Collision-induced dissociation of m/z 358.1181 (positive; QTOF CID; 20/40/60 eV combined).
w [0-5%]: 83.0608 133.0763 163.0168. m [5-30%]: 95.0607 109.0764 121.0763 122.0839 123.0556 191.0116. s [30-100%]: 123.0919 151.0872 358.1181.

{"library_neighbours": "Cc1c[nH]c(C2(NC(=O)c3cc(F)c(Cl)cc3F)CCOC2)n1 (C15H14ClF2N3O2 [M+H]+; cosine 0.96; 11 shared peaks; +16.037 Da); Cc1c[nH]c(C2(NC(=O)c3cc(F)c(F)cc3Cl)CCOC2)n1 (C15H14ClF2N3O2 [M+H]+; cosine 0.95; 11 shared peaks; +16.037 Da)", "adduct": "[M+H]+", "candidate_formulas": "C13H19N5O5S (+0.4 ppm), C16H15F4N3O2 (+2.2 ppm), C14H20F4NO3P (-2.4 ppm), C10H20FN5O6S (-2.8 ppm); 91 CHNOPSFCl formulas within 10 ppm", "formula": "C16H15F4N3O2", "precursor_ion": "C16H16F4N3O2+", "smiles": "Cc1c[nH]c(C2(NC(=O)c3cccc(C(F)(F)F)c3F)CCOC2)n1"}
